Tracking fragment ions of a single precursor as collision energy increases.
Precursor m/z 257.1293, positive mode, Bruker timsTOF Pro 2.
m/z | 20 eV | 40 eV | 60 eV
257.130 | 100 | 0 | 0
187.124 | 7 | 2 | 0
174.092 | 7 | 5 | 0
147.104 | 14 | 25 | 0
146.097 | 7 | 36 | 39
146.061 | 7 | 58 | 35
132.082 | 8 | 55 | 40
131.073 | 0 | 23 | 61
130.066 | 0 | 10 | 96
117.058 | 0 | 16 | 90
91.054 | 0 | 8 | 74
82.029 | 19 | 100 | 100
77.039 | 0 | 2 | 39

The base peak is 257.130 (C15H17N2O2+) when the collision energy is low and 82.029 (C4H4NO+) when it is high.
{"adduct": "[M+H]+", "fragments": "147.104 C10H13N+; 146.097 C10H12N+; 146.061 C9H8NO+; 132.082 C9H10N+; 131.073 C9H9N+; 130.066 C9H8N+; 117.058 C8H7N+; 91.054 C7H7+", "formula": "C15H16N2O2", "smiles": "Cc1ccc2c(c1)CCCN2C(=O)c1cc(C)no1"}
